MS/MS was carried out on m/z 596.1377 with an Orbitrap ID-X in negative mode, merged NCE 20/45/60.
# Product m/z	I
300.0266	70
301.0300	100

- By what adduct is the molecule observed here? [M]-
- Monoisotopic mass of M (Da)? 596.1377
- What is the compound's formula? C26H28O16
- Formula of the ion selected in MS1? C26H28O16-
- Assign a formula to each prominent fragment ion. 300.0266 C15H8O7-
- Class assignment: Phenylpropanoids and polyketides > Flavonoids > Flavonoid glycosides
- Classification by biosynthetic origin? Shikimates and Phenylpropanoids > Flavonoids
- Give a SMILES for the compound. O=c1c(OC2OC(COC3OCC(O)C(O)C3O)C(O)C(O)C2O)c(-c2ccc(O)c(O)c2)oc2cc(O)cc(O)c12
- Anyone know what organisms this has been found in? Sibiraea angustata
